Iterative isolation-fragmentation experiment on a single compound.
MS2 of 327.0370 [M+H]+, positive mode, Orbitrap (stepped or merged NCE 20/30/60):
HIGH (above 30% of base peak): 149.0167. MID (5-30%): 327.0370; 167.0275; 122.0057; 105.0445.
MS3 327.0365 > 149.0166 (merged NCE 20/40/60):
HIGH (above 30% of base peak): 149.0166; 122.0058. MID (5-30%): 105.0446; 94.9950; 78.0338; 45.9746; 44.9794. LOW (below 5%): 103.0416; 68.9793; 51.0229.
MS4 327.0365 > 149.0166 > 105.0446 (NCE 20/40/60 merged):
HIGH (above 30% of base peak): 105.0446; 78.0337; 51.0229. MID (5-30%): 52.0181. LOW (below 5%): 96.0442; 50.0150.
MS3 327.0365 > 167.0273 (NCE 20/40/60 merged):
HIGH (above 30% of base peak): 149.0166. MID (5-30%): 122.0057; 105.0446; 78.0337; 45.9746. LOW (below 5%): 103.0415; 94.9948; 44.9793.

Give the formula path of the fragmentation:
C15H11N4OS2+ -(C8H6N2OS)-> C7H5N2S+ -(CS)-> C6H5N2+
{"formula": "C15H10N4OS2", "smiles": "O=c1nc(SCc2cccc3nsnc23)[nH]c2ccccc12"}
